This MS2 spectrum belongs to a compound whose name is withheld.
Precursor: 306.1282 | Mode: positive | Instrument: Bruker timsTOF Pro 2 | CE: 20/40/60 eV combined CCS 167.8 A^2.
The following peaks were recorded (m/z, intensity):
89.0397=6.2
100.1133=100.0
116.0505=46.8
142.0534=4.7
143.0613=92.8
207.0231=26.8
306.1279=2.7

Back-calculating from [M+H]+, 306.1282 - 1.0073 yields a neutral mass of 305.1209 Da.
42 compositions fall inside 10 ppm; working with C15H19N3O2S (+3.7 ppm; RDBE 8).
Fragment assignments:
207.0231 C9H7N2O2S+, loss of C6H13N
143.0613 C9H7N2+, loss of C6H13NO2S
142.0534 C9H6N2+, loss of C6H14NO2S
100.1133 C6H14N+, loss of C9H6N2O2S
Substructure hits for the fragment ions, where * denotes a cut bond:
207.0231 *S(=O)(=O)Nc1cccc2cccnc12
143.0613 *Nc1cccc2cccnc12
142.0534 *Nc1cccc2cccnc12
100.1133 *N1CCC(C)CC1
It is 4-methyl-N-(8-quinolinyl)-1-piperidinesulfonamide, C15H19N3O2S; SMILES string c1ccc(NS(=O)(=O)N2CCC(C)CC2)c2ncccc12.
